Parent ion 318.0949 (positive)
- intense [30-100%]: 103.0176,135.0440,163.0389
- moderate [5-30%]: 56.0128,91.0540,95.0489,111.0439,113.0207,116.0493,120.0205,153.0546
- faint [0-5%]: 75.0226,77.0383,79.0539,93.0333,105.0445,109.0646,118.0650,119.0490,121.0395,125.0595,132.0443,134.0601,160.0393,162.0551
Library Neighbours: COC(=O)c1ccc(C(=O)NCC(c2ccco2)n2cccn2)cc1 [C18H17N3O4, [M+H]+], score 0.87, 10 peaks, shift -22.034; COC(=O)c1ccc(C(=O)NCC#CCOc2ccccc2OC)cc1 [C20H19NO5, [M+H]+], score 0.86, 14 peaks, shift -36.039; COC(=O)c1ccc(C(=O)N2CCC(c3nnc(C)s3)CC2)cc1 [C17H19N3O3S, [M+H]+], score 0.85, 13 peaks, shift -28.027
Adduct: [M+H]+
Formula: C14H14F3NO4
Fragments: 163.0389 C9H7O3+, 135.0440 C8H7O2+, 120.0205 C7H4O2+, 116.0493 C8H6N+, 103.0176 C7H3O+, 95.0489 C6H7O+, 91.0540 C7H7+, 56.0128 C2H2NO+
Smiles: O=C(c1ccc(C(=O)OC)cc1)N1CC(OCC(F)(F)F)C1
Instrument: Orbitrap ID-X
Collision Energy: 60% (normalized)
